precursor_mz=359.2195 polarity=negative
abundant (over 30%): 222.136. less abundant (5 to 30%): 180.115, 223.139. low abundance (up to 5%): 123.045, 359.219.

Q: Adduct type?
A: [M-H]-
Q: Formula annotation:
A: C18H28N6O2
Q: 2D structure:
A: CN(Cc1cc(=O)[nH]c(N)n1)C1CCN(C(=O)NC(C2CC2)C2CC2)C1
Q: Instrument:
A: Bruker timsTOF Pro 2
Q: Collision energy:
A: stepped 20/40/60 eV
Q: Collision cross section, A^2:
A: 187.5
